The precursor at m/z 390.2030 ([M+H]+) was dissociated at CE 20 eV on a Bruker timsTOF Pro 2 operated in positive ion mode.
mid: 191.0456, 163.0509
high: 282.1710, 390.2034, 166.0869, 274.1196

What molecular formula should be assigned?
C20H27N3O5
Structure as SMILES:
C1CCOC(COC2CCN(C(=O)CCc3nc(-c4ccco4)no3)CC2)C1
Which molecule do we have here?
3-[3-(furan-2-yl)-1,2,4-oxadiazol-5-yl]-1-{4-[(oxan-2-yl)methoxy]piperidin-1-yl}propan-1-one
